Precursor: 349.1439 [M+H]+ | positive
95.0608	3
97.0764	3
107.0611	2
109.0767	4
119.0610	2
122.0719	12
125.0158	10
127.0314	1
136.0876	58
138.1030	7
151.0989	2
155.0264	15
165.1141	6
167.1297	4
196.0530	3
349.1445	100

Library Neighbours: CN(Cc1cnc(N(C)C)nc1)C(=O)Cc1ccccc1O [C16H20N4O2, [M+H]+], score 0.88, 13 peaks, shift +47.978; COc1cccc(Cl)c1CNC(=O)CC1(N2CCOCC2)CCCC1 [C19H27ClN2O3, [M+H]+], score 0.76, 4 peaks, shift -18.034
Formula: C17H21ClN4O2
Precursor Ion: C17H22ClN4O2+
Diagnostic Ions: 125.0158 = chlorobenzyl
Smiles: COc1cccc(Cl)c1CC(=O)N(C)Cc1cnc(N(C)C)nc1
Instrument: Bruker timsTOF Pro 2
Collision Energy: 20/40/60 eV combined
Ccs: 179.4
